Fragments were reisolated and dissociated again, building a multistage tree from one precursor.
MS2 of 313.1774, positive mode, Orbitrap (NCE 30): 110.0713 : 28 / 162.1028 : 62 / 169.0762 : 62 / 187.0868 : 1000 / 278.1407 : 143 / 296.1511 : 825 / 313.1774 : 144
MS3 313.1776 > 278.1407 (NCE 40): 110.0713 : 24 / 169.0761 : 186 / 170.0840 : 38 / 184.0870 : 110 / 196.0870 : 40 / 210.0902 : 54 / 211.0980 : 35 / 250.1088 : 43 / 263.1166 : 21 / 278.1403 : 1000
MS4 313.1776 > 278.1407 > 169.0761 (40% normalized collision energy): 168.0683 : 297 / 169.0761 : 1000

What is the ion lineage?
C16H21N6O+ -(H5NO)-> C16H16N5+ -(C5H7N3)-> C11H9N2+
Adduct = [M+H]+
Formula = C16H20N6O
Smiles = NC(=O)c1cnccc1N1CCC(c2nnc3n2CCC3)CC1
